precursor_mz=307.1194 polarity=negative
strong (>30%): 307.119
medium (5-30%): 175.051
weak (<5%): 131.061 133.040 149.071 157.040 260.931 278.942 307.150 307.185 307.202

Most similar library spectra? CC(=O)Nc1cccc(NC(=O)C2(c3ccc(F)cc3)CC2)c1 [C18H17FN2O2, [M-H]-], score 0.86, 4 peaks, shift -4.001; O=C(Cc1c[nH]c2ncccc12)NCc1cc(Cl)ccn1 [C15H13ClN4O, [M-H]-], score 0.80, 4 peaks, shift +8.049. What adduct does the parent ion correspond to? [M-H]-. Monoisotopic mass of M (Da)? 308.1273. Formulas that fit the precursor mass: C14H20ClF3N2 (-0.1 ppm), C17H16N4O2 (-2.1 ppm), C10H16N10S (-4.3 ppm); 18 CHNOPSFCl formulas within 5 ppm. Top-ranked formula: C17H16N4O2. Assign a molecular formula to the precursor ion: C17H15N4O2-. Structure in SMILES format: CC(=O)Nc1ccc(NC(=O)c2cccc3ncn(C)c23)cc1. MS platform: Orbitrap ID-X. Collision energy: 20% (normalized).
